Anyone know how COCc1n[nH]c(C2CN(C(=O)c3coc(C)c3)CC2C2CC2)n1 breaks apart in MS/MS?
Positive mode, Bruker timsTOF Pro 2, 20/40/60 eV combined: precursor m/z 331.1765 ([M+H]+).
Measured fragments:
strong (>30%): 109.029 331.177
medium (5-30%): 81.034 299.151
weak (<5%): 221.141 271.147
